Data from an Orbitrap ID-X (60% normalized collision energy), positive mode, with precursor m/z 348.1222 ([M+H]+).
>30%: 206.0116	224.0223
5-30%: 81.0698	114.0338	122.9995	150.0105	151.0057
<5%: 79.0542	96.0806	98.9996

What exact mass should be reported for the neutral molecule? 347.1149
Ion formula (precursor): C16H19ClN5O2+
Fragment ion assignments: 206.0116 C9H5ClN3O+; 114.0338 C8H4N+; 81.0698 C6H9+
Looking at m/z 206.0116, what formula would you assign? C9H5ClN3O+
Going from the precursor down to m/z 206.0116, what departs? C7H14N2O
Formula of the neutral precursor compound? C16H18ClN5O2
DBE: 10
Substructures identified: amide; benzene ring; aryl chloride
In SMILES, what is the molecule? NC(=O)C1(NC(=O)c2cnn(-c3ccc(Cl)cc3)n2)CCCCC1
